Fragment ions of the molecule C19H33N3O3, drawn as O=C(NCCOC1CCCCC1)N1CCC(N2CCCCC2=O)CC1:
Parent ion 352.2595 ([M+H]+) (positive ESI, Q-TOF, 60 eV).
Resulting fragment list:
strong (>30%): 100.076 [C5H10NO+] 110.097 [C7H12N+] 138.092 [C8H12NO+]
medium (5-30%): 82.066 [C5H8N+] 84.081 [C5H10N+] 95.086 [C7H11+] 99.056 [C4H7N2O+] 153.103 [C8H13N2O+] 166.123 [C10H16NO+] 181.098 [C9H13N2O2+] 209.129 [C11H17N2O2+]
weak (<5%): 67.055 [C5H7+] 70.066 [C4H8N+] 110.060 [C6H8NO+] 125.071 [C6H9N2O+] 252.171 [C13H22N3O2+]
Ion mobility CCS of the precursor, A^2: 189.2
